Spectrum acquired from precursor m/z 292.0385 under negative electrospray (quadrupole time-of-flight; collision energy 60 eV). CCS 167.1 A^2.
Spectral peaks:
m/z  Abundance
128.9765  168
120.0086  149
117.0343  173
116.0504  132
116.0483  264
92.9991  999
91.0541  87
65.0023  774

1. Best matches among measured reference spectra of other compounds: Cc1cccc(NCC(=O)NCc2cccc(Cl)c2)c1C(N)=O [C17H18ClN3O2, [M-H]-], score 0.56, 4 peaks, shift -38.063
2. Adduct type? [M-H]-
3. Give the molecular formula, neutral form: C14H12ClNO4
4. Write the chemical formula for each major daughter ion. 128.9765 C5H2ClO2-; 120.0086 C6H2NO2-; 116.0504 C8H6N-; 92.9991 C5HO2-; 91.0541 C7H7-; 65.0023 C4HO-
5. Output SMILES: O=C(NC(Cc1ccccc1)C(=O)O)c1ccc(Cl)o1
